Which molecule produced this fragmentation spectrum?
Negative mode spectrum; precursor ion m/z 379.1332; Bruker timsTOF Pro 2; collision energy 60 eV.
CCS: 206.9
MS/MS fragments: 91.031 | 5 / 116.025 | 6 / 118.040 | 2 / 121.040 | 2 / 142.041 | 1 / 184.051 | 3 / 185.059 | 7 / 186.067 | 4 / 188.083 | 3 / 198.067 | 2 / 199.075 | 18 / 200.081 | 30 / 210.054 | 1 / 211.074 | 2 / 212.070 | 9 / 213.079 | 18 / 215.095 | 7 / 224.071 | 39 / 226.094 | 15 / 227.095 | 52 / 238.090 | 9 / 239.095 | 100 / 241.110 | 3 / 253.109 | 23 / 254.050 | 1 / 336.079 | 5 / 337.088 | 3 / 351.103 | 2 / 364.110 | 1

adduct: [M-H]-
neutral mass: 380.1404
precursor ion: C21H20ClN4O-
formula: C21H21ClN4O
rdbe: 13
smiles: CCc1cc(=O)[nH]c(-c2ccc(N3CCCC3c3ccc(Cl)cc3)nc2)n1
